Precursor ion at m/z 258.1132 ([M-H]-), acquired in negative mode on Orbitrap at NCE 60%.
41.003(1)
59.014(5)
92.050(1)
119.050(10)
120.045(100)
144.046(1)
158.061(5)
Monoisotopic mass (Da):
259.1208
Formulas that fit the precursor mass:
C13H19F2NS (-0.6 ppm), C15H17NO3 (-1.4 ppm), C7H19ClFN5O2 (-2.5 ppm), C8H17N7OS (-4.1 ppm); 10 CHNOPSFCl formulas within 5 ppm
What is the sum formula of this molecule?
C15H17NO3
Which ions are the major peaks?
120.045 C7H6NO-, 119.050 C8H7O-, 59.014 C2H3O2-
2D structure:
CC=CC=CC(CC(=O)O)Nc1ccc(C=O)cc1
